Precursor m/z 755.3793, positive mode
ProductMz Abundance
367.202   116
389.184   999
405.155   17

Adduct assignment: [2M+Na]+. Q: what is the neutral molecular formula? C22H26N2O3. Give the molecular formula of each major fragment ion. 389.184 C22H26N2NaO3+. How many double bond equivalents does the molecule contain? 11. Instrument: Bruker timsTOF Pro 2. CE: 40 eV. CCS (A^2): 274.2.
